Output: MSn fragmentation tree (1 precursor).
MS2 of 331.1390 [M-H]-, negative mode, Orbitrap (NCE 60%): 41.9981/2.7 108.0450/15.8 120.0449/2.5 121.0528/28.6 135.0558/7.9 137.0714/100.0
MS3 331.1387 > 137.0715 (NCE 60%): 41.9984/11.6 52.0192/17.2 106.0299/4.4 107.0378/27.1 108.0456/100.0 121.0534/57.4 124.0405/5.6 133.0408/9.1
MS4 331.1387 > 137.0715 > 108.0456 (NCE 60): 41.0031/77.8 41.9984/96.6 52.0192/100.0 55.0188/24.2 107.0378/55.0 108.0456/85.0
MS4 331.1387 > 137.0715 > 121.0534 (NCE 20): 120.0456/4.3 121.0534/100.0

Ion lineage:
C14H18F3N4O2- -(C7H9F3N2O)-> C7H9N2O- -(CH3N)-> C6H6NO-
C14H18F3N4O2- -(C7H9F3N2O)-> C7H9N2O- -(H2N)-> C7H7NO-
Q: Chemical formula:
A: C14H19F3N4O2
Q: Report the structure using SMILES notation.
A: C1CN(CC(F)(F)F)CC1NC(=O)NCc1cc(C)c[nH]c1=O
